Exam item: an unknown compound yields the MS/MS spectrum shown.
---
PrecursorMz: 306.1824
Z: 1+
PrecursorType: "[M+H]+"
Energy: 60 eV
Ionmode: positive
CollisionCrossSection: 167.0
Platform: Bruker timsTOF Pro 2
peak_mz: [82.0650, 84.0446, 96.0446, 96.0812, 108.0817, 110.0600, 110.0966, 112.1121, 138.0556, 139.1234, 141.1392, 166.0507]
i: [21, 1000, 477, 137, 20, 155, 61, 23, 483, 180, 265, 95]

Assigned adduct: [M+H]+. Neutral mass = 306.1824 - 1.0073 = 305.1751 Da.
Candidates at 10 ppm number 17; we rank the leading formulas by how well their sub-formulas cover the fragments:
C9H23N9OS +1.6 ppm, 100%
C16H23N3O3 +3.9 ppm, 100%
C11H24ClN7O +6.7 ppm, 100%
C10H24N7O2P +7.3 ppm, 97%
Coverage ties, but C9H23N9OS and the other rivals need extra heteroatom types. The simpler C16H23N3O3 is right (+3.9 ppm; RDBE 7).
Assign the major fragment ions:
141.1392 C8H17N2+, loss of C8H7NO3
139.1234 C8H15N2+, loss of C8H9NO3
138.0556 C7H8NO2+, loss of C9H16N2O
110.0600 C6H8NO+, loss of C10H16N2O2
96.0812 C6H10N+, loss of C10H14N2O3
96.0446 C5H6NO+, loss of C11H18N2O2
84.0446 C4H6NO+, loss of C12H18N2O2
Interpreted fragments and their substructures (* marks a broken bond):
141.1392 *N1CC2CN(C)CC2(C)C1
139.1234 *N1CC2CN(C)CC2(C)C1
138.0556 *Cn1c(C)cc(O)cc1=O
96.0812 *C1CN(C)CC1(*)C
Our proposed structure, Cc1cc(O)cc(=O)n1CC(=O)N1CC2CN(C)CC2(C)C1, matches the formula C16H23N3O3.
